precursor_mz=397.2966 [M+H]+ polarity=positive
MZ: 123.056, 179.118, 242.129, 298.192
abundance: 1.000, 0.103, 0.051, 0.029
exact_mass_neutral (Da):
396.2889
Composition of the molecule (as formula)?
C24H36N4O
What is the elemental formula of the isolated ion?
C24H37N4O+
Determine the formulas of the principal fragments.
242.129 C14H16N3O+; 179.118 C10H15N2O+; 123.056 C6H7N2O+
Structure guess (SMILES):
Cc1nn(C(C)(C)C)c(C)c1C(=O)NCC(c1ccccc1)N1CCC(C)CC1
Instrument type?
Bruker timsTOF Pro 2
Energy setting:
40 eV
Collision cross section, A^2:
208.7
